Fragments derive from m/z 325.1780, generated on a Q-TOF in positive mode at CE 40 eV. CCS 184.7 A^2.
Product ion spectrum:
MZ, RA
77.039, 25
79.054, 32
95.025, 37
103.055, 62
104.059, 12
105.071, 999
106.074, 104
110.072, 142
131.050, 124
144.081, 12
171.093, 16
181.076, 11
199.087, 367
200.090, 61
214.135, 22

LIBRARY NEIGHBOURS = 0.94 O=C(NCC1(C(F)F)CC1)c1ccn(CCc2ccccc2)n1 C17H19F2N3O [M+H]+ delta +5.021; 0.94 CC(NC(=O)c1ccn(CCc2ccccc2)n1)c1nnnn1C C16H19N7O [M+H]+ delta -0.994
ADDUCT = [M+H]+
FORMULA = C17H20N6O
SMILES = CCc1nc(CNC(=O)c2ccn(CCc3ccccc3)n2)n[nH]1
